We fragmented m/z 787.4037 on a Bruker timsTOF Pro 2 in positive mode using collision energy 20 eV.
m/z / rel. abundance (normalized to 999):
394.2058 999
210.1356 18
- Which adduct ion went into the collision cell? [2M+H]+
- Formula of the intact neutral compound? C19H25F2N5O2
- Determine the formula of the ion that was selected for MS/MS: C38H51F4N10O4+
- Proposed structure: CCC(NC(=O)c1nnn(C2CCNCC2)c1C)c1ccccc1OC(F)F
